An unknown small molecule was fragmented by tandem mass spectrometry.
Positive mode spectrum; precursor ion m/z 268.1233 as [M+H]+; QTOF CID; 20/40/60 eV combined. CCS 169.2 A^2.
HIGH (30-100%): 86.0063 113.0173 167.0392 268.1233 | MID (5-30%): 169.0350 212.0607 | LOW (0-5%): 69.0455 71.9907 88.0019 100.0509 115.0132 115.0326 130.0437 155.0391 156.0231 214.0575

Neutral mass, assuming [M+H]+: 268.1233 - 1.0073 = 267.1160 Da.
Considering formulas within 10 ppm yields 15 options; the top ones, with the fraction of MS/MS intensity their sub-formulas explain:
C12H23Cl2NO +1.3 ppm, 53%
C11H17N5OS +2.4 ppm, 95%
C10H19ClFN3O2 +3.9 ppm, 78%
C9H19FN3O3P +4.6 ppm, 79%
C8H15F2N5O3 +6.5 ppm, 58%
Result: C11H17N5OS explains the most MS/MS signal at +2.4 ppm, RDBE 6.
Working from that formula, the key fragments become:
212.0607 C7H10N5OS+, loss of butene (C4H8)
167.0392 C6H7N4S+, loss of C5H11NO
Annotation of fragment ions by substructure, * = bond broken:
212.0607 *NC(=O)CNc1nn2cc(C)nc2s1
167.0392 *CNc1nn2cc(C)nc2s1
It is N-tert-butyl-2-({6-methylimidazo[2,1-b][1,3,4]thiadiazol-2-yl}amino)acetamide, C11H17N5OS; SMILES string c1(NCC(=O)NC(C)(C)C)nn2cc(C)nc2s1.
Caveat: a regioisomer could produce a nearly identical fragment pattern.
